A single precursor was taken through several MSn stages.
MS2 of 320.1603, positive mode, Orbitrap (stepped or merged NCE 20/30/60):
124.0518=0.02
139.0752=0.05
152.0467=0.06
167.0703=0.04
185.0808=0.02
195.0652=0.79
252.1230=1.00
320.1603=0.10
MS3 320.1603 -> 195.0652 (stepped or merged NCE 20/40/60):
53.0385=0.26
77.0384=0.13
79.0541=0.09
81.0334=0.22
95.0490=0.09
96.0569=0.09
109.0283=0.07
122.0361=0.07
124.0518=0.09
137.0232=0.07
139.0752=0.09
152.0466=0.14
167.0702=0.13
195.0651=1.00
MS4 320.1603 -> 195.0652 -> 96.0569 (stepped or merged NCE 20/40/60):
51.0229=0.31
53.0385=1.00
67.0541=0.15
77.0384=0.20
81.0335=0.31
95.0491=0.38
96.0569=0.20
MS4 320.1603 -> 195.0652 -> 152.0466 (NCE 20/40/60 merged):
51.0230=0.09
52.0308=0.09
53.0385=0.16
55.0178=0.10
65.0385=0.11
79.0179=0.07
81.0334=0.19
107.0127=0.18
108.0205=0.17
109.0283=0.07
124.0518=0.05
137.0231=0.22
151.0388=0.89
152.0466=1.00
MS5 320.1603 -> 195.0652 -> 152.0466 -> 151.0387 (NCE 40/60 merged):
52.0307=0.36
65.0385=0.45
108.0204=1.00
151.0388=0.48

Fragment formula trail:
C16H22N3O4+ -(C6H11N3)-> C10H11O4+ -(C2H3O)-> C8H8O3+ -(H)-> C8H7O3+
adduct: [M+H]+
formula: C16H21N3O4
smiles: COc1cc(C(=O)NCCCn2ccnc2)cc(OC)c1OC
name: N-[3-(1H-imidazol-1-yl)propyl]-3,4,5-trimethoxybenzamide
